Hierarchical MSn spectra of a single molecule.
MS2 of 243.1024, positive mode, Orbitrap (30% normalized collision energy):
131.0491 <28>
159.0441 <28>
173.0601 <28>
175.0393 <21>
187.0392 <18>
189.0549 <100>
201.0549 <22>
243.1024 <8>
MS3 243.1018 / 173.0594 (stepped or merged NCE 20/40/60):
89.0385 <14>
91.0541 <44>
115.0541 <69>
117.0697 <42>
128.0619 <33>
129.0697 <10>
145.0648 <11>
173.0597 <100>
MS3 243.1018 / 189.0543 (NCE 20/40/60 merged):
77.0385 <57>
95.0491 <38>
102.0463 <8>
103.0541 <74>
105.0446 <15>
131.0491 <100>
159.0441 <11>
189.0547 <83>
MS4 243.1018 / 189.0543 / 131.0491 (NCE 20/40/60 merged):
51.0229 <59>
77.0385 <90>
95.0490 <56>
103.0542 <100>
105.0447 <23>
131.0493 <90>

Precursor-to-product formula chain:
C15H15O3+, minus C4H6O gives C11H9O2+
C15H15O3+, minus C4H6 gives C11H9O3+, minus C2H2O2 gives C9H7O+
{"adduct": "[M+H-2H2O]+", "formula": "C15H18O5", "class": "Phenylpropanoids and polyketides / Coumarins and derivatives", "np_class": "Shikimates and Phenylpropanoids; Coumarins", "name": "Meranzin", "smiles": "COc1ccc2ccc(=O)oc2c1CC(O)C(C)(C)O"}
